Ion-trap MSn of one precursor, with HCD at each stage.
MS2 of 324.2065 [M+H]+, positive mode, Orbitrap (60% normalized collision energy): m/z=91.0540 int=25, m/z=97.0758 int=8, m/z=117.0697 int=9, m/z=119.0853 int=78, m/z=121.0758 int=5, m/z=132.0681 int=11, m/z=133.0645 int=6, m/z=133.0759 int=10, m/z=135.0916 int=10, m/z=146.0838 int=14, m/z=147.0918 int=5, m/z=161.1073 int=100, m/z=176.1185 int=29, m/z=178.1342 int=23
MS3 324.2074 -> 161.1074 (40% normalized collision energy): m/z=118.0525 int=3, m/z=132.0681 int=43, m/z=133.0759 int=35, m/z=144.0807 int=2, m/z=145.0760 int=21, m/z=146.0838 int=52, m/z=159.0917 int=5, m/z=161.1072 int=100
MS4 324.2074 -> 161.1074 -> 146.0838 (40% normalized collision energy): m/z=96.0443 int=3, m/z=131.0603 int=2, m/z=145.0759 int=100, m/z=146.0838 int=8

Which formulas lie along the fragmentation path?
C20H26N3O+ -(C10H13NO)-> C10H13N2+ -(CH3)-> C9H10N2+
1. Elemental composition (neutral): C20H25N3O
2. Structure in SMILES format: CCc1ccc(CC(=O)N2CCC(c3nccc(C)n3)CC2)cc1
